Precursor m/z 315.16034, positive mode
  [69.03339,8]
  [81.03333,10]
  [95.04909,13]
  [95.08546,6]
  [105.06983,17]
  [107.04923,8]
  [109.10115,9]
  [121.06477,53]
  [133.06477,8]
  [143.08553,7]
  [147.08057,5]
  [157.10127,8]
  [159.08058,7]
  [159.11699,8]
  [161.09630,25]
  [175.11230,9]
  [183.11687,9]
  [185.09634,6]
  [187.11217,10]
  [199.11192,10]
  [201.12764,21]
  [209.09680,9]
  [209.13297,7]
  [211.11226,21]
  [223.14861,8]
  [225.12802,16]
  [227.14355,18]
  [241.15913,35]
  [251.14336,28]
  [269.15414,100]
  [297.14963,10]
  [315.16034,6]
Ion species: [M+H]+. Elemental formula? C19H22O4. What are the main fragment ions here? 269.15414 C18H21O2+; 251.14336 C18H19O+; 241.15913 C17H21O+; 227.14355 C16H19O+; 211.11226 C15H15O+; 201.12764 C14H17O+; 161.09630 C11H13O+; 121.06477 C8H9O+. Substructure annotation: ketone; furan. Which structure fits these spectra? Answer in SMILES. c1occc1C1OCC2(C1=O)C(C)CCC1C(C)=CC(=O)CC12. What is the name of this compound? cis-Dehydrocrotonin. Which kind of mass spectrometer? Orbitrap ID-X. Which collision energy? NCE 30%.
